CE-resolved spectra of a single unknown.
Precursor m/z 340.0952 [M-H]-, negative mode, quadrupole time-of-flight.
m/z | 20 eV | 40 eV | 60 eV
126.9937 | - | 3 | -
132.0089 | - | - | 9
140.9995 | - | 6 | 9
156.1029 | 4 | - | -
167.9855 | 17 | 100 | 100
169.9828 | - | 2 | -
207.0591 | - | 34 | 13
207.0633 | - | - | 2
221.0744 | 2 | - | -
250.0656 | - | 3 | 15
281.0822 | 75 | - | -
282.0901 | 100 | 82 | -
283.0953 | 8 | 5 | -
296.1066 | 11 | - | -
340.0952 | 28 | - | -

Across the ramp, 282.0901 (C14H17ClNO3-) is the base peak at the low end and 167.9855 (C7H3ClNO2-) at the high end.
{"fragments": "296.1066 C15H19ClNO3-; 282.0901 C14H17ClNO3-; 281.0822 C14H16ClNO3-; 250.0656 C13H13ClNO2-; 167.9855 C7H3ClNO2-", "formula": "C16H20ClNO5", "name": "2-[2-chloro-4-(1-methoxycyclohexaneamido)phenoxy]acetic acid", "smiles": "COC1(C(=O)Nc2ccc(OCC(=O)O)c(Cl)c2)CCCCC1"}
